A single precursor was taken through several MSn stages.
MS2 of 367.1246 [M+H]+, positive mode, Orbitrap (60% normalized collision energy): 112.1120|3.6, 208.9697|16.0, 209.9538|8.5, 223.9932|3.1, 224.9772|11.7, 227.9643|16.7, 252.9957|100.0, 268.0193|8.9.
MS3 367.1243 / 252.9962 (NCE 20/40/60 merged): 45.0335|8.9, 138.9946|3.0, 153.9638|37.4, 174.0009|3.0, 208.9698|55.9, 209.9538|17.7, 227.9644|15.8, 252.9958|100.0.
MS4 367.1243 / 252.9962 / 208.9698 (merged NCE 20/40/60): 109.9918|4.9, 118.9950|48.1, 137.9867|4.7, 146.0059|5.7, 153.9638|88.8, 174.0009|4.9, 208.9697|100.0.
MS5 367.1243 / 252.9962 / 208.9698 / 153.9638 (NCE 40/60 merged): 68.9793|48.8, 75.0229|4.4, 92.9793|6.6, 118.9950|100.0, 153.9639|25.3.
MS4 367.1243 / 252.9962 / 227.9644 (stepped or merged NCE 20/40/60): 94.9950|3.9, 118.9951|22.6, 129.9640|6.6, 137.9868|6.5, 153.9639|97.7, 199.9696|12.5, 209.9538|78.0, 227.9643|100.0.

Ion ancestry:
C18H24ClN2O2S+, minus C7H16N gives C11H8ClNO2S+, minus C2H4O gives C9H4ClNOS+, minus C2HNO gives C7H3ClS+
1. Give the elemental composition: C18H23ClN2O2S
2. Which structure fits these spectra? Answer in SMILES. COc1c(C(=O)NCCN2CCCCC2C)sc2cc(Cl)ccc12
